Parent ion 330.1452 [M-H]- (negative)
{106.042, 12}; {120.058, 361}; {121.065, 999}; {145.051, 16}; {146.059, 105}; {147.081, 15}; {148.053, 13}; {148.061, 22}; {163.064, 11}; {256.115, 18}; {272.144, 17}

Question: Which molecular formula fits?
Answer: C17H21N3O4
Question: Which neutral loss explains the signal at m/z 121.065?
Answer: C9H11N3O3
Question: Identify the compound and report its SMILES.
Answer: Cc1cc(C(=O)NC(C)c2cnn(C)c2)cc(C)c1OCC(=O)O
Question: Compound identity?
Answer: 2-(2,6-dimethyl-4-{[1-(1-methyl-1H-pyrazol-4-yl)ethyl]carbamoyl}phenoxy)acetic acid
Question: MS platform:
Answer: Bruker timsTOF Pro 2
Question: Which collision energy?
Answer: 60 eV
Question: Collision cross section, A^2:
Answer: 255.5
